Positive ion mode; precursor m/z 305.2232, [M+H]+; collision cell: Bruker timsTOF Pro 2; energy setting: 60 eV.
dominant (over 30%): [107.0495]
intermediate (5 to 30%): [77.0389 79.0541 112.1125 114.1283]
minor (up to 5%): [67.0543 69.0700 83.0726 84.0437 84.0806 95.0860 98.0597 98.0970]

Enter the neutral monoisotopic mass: 304.2151. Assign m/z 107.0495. C7H7O+. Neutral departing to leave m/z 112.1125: C11H15NO2. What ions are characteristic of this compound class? 107.0495 = hydroxybenzyl, 77.0389 = phenyl. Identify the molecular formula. C18H28N2O2. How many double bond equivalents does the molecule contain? 6. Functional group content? phenol; urea; benzene ring; long alkyl chain. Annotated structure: CC(CCc1ccc(O)cc1)NC(=O)N1CCCCCCC1. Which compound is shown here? N-[4-(4-hydroxyphenyl)butan-2-yl]azocane-1-carboxamide.
